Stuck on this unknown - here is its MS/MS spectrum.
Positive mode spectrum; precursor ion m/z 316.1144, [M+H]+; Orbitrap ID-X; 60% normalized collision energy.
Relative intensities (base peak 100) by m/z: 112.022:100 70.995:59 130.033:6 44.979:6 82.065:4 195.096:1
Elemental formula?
C13H21N3O2S2
Predicted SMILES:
O=S(=O)(NC1CCN(Cc2csc(C)n2)CC1)C1CC1
